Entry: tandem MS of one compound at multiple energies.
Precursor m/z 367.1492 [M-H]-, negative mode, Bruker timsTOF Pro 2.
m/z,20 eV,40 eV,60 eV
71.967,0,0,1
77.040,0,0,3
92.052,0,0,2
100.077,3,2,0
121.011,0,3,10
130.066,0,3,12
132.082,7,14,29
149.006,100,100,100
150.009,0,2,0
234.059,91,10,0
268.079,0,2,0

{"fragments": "234.059 C12H12NO2S-; 149.006 C8H5OS-; 132.082 C9H10N-; 130.066 C9H8N-", "formula": "C21H24N2O2S", "smiles": "CC(C)NC(=O)CSc1ccccc1C(=O)Nc1ccc2c(c1)CCC2"}
